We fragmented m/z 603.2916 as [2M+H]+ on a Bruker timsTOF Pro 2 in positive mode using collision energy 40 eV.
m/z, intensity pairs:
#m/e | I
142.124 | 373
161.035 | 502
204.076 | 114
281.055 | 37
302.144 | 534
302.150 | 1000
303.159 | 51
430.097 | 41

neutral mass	301.1426
formula	C16H19N3O3
fragments	302.150 C16H20N3O3+, 204.076 C10H10N3O2+, 161.035 C8H5N2O2+, 142.124 C8H16NO+
smiles	O=C(c1cc(-c2ccoc2)n[nH]1)N1CCOCC1C1CCC1
name	3-cyclobutyl-4-[3-(furan-3-yl)-1H-pyrazole-5-carbonyl]morpholine
